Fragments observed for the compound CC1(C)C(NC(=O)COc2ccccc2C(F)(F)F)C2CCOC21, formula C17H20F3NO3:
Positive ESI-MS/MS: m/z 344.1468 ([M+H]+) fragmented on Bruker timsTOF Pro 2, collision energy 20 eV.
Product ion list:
**abundant** 125.097 / 324.141 / 344.147
**less abundant** 200.053
**low abundance** 107.086
